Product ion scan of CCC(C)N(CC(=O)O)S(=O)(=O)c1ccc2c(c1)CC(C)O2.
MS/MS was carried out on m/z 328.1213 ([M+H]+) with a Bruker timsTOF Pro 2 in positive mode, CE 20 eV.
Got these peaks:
m/z 86.097|15, 133.066|8, 149.061|6, 197.027|100, 244.065|8.
Collision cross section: 170.2
